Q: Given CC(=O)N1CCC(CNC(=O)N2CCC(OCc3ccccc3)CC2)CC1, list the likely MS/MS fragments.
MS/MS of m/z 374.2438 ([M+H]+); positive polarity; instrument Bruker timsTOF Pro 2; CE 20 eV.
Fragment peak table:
84.081; 7 = C5H10N+
91.055; 19 = C7H7+
128.071; 2 = C6H10NO2+
137.107; 3 = C8H13N2+
139.124; 6 = C8H15N2+
155.119; 9 = C8H15N2O+
174.128; 46 = C12H16N+
183.113; 48 = C9H15N2O2+
192.139; 82 = C12H18NO+
218.118; 3 = C13H16NO2+
231.150; 4 = C14H19N2O+
247.181; 7 = C15H23N2O+
264.170; 2 = C14H22N3O2+
266.187; 12 = C14H24N3O2+
282.182; 6 = C14H24N3O3+
374.245; 100 = C21H32N3O3+
Collision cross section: 192.4
